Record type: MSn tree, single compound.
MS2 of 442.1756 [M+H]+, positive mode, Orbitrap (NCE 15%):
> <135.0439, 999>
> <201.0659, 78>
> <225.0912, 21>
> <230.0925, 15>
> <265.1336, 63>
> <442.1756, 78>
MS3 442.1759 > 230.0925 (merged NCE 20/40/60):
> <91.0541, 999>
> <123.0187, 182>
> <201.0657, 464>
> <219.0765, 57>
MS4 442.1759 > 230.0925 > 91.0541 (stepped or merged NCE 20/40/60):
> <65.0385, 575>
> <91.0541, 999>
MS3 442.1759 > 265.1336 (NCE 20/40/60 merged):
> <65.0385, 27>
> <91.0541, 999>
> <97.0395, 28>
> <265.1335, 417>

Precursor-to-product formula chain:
C26H24N3O4+ -(C14H12O2)-> C12H12N3O2+ -(C5H5N3O2)-> C7H7+
C26H24N3O4+ -(C9H7NO3)-> C17H17N2O+
Question: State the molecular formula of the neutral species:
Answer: C26H23N3O4
Question: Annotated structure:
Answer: c1cccc(Cn2cc(C(=O)NCc3ccc4c(c3)OCO4)c(OCc3ccccc3)n2)c1
